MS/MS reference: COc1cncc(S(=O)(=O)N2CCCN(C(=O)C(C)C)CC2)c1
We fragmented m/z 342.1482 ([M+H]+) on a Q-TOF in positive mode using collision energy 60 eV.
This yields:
>30%:
109.052 [C6H7NO+] / 108.045 [C6H6NO+] / 99.092 [C5H11N2+]
5-30%:
126.056 / 110.060 [C6H8NO+] / 98.084 [C5H10N2+] / 98.060 [C5H8NO+] / 95.037 [C5H5NO+] / 85.076 / 82.066 [C5H8N+] / 70.066 [C4H8N+] / 68.050 [C4H6N+]
